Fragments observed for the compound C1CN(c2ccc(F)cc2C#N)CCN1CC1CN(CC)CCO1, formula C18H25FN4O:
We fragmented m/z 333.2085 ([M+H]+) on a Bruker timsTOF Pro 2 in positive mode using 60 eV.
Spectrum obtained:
84.0814 (16%) / 86.0970 (28%) / 102.0916 (14%) / 147.0356 (100%) / 148.0556 (13%) / 175.0671 (55%) / 188.0622 (11%) / 203.0853 (20%)
CCS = 176.1
